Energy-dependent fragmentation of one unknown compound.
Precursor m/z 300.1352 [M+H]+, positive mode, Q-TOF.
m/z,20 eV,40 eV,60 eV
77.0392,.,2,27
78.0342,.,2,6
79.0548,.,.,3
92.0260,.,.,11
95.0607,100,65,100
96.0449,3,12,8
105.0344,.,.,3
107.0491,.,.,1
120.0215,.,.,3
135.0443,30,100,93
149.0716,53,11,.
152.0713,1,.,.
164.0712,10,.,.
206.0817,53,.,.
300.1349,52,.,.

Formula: C16H17N3O3
Smiles: COc1ccccc1C(=O)NCCC(=O)Nc1ccncc1
